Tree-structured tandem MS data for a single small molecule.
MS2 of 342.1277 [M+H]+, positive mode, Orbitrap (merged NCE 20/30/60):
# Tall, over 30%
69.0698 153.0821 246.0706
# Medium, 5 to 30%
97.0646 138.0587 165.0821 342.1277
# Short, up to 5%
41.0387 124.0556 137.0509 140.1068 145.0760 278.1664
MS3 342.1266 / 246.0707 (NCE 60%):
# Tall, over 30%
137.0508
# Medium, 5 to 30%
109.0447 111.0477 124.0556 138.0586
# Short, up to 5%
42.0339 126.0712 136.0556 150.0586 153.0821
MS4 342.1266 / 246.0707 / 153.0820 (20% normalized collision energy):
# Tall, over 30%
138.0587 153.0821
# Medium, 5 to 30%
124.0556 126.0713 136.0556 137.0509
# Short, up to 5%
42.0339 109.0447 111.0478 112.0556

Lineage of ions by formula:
C15H21FN3O3S+, minus C6H8O gives C9H13FN3O2S+, minus CH3NO2S gives C8H10FN2+
FORMULA	C15H20FN3O3S
SMILES	CN1c2ccc(F)cc2N(CCNC(=O)C2CCCC2)S1(=O)=O
